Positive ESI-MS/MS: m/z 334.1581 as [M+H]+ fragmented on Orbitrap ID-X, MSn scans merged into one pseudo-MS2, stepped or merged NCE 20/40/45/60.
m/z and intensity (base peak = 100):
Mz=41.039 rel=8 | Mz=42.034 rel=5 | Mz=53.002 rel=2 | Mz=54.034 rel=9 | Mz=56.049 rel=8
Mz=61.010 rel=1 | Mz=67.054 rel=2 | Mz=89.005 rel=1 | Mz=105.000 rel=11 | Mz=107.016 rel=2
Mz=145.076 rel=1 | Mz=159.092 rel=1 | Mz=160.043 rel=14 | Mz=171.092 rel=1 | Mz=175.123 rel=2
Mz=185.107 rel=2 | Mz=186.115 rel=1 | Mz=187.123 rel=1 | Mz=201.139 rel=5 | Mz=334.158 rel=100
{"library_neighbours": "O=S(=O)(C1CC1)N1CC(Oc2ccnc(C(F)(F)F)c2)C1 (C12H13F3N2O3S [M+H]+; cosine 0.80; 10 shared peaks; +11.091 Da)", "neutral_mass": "333.1511", "formula": "C17H23N3O2S", "groups": "sulfonamide, benzene ring, imidazole", "smiles": "CC(C)(C)c1nc2ccccc2n1C1CN(S(=O)(=O)C2CC2)C1"}
